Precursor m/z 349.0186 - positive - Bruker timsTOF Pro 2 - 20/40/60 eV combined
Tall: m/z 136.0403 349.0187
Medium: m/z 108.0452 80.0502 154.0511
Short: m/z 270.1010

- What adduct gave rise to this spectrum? [M+H]+
- Mass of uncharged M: 348.0110
- Ion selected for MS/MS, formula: C15H14BrN2O3+
- Annotated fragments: 270.1010 C15H14N2O3+; 136.0403 C7H6NO2+; 108.0452 C6H6NO+; 80.0502 C5H6N+
- formula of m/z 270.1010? C15H14N2O3+
- What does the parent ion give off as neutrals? Br (a bromine radical) to 270.1010
- Give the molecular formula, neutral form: C15H13BrN2O3
- RDB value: 10
- Which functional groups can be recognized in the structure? amide, benzene ring, aryl bromide
- Best-matching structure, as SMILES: C(=O)(c1coc(C2CC2)n1)N1CCOc2c(Br)cccc21
- Name: 8-bromo-4-(2-cyclopropyl-1,3-oxazole-4-carbonyl)-3,4-dihydro-2H-1,4-benzoxazine
